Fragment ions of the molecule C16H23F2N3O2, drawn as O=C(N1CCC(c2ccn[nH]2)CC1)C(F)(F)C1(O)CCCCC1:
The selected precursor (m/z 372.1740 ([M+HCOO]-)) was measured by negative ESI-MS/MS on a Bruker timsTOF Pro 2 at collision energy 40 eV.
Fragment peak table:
strong (>30%): 94.011 [C2H2F2NO-] 121.077 [C7H9N2-] 228.096 [C10H12F2N3O-]
medium (5-30%): 133.078
